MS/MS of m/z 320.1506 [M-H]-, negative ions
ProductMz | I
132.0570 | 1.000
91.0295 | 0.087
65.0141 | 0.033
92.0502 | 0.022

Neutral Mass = 321.1590
Formula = C18H19N5O
Fragments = 132.0570 C7H6N3-
Smiles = Cc1ccnc(NCC2CC(=O)N(C)C2c2ccncc2)c1C#N
Instrument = Bruker timsTOF Pro 2
Collision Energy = 60 eV
Ccs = 178.8
